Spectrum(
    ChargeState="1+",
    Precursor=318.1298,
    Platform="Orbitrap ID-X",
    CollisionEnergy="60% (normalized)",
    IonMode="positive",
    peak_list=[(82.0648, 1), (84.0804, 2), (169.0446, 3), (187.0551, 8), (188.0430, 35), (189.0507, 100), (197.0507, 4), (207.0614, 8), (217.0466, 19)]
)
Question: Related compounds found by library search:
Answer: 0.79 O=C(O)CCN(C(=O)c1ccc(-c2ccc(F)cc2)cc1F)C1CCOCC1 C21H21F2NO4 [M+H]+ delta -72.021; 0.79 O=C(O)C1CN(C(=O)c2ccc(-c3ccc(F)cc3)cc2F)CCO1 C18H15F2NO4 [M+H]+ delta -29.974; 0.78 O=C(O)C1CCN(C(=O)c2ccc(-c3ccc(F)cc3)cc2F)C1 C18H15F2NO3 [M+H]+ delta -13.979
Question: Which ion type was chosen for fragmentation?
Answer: [M+H]+
Question: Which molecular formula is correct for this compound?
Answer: C18H17F2NO2
Question: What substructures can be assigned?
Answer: amide, alcohol, benzene ring, piperidine, aryl fluoride
Question: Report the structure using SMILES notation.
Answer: O=C(c1cccc(-c2c(F)cccc2F)c1)N1CCCC(O)C1
